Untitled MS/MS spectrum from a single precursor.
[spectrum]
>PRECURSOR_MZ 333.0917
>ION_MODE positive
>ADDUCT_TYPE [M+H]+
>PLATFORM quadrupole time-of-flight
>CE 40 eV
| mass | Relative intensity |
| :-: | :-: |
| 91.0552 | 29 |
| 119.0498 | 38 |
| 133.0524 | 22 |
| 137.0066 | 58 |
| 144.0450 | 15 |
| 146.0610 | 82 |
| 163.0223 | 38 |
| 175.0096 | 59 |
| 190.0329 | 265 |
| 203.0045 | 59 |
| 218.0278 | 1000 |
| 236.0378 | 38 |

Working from [M+H]+: M = 333.0917 - 1.0073 = 332.0844 Da.
10 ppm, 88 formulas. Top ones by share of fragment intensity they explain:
C14H13FN6OS -3.4 ppm, 98%
C14H19ClFN2O2P -3.8 ppm, 92%
C16H16N2O4S +4.1 ppm, 98%
Fragment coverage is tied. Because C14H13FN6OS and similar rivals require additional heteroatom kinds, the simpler C16H16N2O4S is chosen (+4.1 ppm; RDBE 10).
Given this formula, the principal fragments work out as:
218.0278 C11H8NO2S+, loss of C5H9NO2
203.0045 C10H5NO2S+, loss of C6H12NO2
190.0329 C10H8NOS+, loss of C6H9NO3
175.0096 C9H5NOS+, loss of C7H12NO3
It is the C16H16N2O4S compound drawn as COc1ccccc1-c1nc(C(=O)N2CCC(C(=O)O)C2)cs1.
